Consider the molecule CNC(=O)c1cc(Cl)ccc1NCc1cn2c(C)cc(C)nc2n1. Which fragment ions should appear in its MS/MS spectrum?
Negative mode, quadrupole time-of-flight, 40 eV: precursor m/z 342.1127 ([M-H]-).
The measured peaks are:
126.0110 100
146.0745 39
183.0329 38
159.0818 24
135.9967 20
146.0705 18
122.0732 16
273.1027 7
